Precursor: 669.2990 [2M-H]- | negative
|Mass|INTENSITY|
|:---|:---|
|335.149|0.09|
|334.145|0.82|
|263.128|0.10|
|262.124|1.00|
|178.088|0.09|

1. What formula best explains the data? C21H21NO3
2. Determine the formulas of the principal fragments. 334.145 C21H20NO3-, 262.124 C18H16NO-, 178.088 C10H12NO2-
3. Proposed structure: O=C(O)CCN(Cc1ccccc1)C(=O)C1C2Cc3ccccc3C21
4. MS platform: Bruker timsTOF Pro 2
5. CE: 40 eV
6. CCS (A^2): 259.5
